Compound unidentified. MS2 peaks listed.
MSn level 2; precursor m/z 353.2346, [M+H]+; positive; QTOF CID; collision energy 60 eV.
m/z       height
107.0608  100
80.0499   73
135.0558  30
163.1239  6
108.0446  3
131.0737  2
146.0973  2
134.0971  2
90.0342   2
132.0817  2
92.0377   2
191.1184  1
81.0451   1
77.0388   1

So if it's [M+H]+, the molecule itself is 353.2346 - 1.0073 = 352.2273 Da.
Tolerance 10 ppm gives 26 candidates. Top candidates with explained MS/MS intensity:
C18H29FN4O2 -0.4 ppm, 100%
C19H33N2O2P -1.8 ppm, 98%
C20H33ClN2O -2.3 ppm, 98%
C21H28N4O +2.9 ppm, 98%
Equal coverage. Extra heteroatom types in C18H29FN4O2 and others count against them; C21H28N4O stands (+2.9 ppm, RDBE 10).
Subformula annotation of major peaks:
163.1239 C10H15N2+, loss of C11H14N2O
135.0558 C7H7N2O+, loss of C14H22N2
107.0608 C6H7N2+, loss of C15H22N2O
Final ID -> CC(C)Cn1ncc(C(=O)N2CCN(C)c3ccccc3C2)c1C1CC1 | C21H28N4O
